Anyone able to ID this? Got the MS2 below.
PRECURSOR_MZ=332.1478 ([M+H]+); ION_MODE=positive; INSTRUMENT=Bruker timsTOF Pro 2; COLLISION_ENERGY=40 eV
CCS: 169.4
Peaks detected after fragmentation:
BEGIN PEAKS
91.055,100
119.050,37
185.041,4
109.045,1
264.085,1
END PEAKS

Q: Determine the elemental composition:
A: C16H20F3NO3
Q: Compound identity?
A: 2-({5-oxaspiro[3.4]octan-7-yl}amino)-2-[2-(trifluoromethoxy)phenyl]ethan-1-ol
Q: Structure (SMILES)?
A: OCC(NC1COC2(CCC2)C1)c1ccccc1OC(F)(F)F
